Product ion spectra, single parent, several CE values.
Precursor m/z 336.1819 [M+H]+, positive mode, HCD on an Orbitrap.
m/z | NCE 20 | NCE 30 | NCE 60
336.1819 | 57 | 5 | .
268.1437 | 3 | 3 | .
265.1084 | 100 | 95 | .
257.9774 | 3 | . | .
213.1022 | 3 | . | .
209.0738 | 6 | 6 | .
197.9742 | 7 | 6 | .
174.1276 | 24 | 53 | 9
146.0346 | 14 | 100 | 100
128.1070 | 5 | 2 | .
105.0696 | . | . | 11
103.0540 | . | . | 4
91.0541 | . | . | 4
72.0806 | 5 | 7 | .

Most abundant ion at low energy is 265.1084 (C15H13N4O+); at high energy it is 146.0346 (C7H4N3O+).
1. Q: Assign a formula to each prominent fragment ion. 265.1084 C15H13N4O+; 174.1276 C12H16N+; 146.0346 C7H4N3O+; 105.0696 C8H9+
2. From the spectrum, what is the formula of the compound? C19H21N5O
3. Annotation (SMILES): O=C(NC(CN1CCCC1)c1ccccc1)c1cnn2ccncc12
